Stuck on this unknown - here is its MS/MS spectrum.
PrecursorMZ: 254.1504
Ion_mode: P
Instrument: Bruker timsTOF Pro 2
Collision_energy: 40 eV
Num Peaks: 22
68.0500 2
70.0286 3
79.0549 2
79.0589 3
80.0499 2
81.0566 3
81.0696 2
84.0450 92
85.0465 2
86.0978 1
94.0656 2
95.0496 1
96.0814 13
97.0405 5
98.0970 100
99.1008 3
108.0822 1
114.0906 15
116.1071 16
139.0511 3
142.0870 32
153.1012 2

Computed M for [M+H]+: 254.1504 - 1.0073 = 253.1431
The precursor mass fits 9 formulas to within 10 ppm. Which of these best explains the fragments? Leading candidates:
C12H19N3O3 +1.9 ppm, 97%
C9H20FN3O4 -2.6 ppm, 44%
C10H24NO4P -4.6 ppm, 46%
C10H16FN7 -7.9 ppm, 55%
Since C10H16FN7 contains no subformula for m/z 142.0870, and C12H19N3O3 yields C7H12NO2+, the latter is preferred.
Record: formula C12H19N3O3; mass accuracy +1.9 ppm; RDBE 5; chosen by fragment support.
Proposed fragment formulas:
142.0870 C7H12NO2+, loss of C5H8N2O
116.1071 C6H14NO+, loss of C6H6N2O2
114.0906 C6H12NO+, loss of C6H8N2O2
98.0970 C6H12N+, loss of C6H8N2O3
97.0405 C4H5N2O+, loss of C8H15NO2
96.0814 C6H10N+, loss of C6H10N2O3
84.0450 C4H6NO+, loss of C8H14N2O2
Annotated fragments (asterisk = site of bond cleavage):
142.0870 *C(=O)N1CC(C)OC(C)C1
116.1071 *N1CC(C)OC(C)C1
114.0906 *N1CC(C)OC(C)C1
Annotation: Cc1noc(C)c1NC(=O)N1CC(C)OC(C)C1, C12H19N3O3
